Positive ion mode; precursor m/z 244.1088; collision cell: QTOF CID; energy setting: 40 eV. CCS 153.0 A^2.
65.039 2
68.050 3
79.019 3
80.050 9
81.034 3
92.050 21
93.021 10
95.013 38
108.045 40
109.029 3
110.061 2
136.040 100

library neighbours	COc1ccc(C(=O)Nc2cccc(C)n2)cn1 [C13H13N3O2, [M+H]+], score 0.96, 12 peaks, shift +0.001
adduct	[M+H]+
formula	C13H13N3O2
smiles	COc1ccc(C(=O)Nc2ncccc2C)cn1
